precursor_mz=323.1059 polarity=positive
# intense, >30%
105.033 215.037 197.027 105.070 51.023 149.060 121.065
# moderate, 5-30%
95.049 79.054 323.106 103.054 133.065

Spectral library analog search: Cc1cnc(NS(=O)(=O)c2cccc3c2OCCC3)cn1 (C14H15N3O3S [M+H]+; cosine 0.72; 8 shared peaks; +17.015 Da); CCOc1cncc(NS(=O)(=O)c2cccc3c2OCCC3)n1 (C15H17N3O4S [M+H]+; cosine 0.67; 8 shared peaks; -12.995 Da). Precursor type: [M+H]+. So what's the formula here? C15H18N2O4S. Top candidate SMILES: c1ccc2c(c1S(=O)(=O)Nc1cc(C(C)C)on1)OCCC2. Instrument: Orbitrap ID-X, MSn scans merged into one pseudo-MS2. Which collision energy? stepped or merged NCE 20/30/40/60.
